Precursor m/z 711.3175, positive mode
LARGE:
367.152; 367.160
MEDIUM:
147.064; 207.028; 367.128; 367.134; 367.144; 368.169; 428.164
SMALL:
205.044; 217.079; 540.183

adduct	[2M+Na]+
neutral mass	344.1649
formula	C18H21FN4O2
groups	amide, aniline nitrogen, benzene ring, pyridine, aryl fluoride
smiles	CC(C)(C)NC(=O)CNC(=O)c1cccnc1Nc1cccc(F)c1
instrument	Bruker timsTOF Pro 2
collision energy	60 eV
ccs	251.2
